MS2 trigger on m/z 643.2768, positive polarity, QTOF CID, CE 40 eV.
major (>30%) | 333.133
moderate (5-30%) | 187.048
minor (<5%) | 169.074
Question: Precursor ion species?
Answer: [2M+Na]+
Question: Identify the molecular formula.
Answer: C17H18N4O2
Question: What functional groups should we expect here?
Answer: methoxy; nitrile; urea; benzene ring; pyridine
Question: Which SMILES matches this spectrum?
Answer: COc1ccc(C)nc1NC(=O)N(C)Cc1ccc(C#N)cc1
